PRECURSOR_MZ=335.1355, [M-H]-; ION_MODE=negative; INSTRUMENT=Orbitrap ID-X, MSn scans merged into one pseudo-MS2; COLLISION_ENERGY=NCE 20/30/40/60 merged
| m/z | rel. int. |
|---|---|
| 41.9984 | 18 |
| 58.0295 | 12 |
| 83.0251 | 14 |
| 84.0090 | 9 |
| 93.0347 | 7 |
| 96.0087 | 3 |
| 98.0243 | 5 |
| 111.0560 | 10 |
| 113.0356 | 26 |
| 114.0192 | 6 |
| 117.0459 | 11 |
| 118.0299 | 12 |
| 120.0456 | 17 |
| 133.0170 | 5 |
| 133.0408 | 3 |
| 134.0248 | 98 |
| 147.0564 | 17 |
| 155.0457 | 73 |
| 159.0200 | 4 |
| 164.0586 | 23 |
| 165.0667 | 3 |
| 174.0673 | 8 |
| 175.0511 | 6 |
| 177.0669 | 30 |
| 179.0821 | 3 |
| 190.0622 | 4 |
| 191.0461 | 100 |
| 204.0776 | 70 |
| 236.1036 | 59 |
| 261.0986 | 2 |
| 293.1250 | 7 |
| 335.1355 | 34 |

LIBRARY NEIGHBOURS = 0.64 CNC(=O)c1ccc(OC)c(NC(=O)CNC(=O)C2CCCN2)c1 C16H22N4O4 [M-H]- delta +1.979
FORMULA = C15H20N4O5
FRAGMENTS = 204.0776 C10H10N3O2-; 191.0461 C9H7N2O3-; 155.0457 C6H7N2O3-
SMILES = CNC(=O)c1ccc(OC)c(NC(=O)CNC(=O)CNC(C)=O)c1
